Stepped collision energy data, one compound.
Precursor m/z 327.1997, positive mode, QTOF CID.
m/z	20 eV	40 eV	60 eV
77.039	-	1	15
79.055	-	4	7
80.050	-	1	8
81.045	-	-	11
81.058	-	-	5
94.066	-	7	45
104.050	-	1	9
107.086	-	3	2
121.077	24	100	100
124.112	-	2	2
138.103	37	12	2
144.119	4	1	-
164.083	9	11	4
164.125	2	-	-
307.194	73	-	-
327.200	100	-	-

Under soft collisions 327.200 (C16H25F2N4O+) leads; under hard collisions 121.077 (C7H9N2+) leads.
{"adduct": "[M+H]+", "formula": "C16H24F2N4O", "smiles": "O=C(NCCC1CCC(F)(F)CC1)NC1CCc2[nH]ncc2C1"}
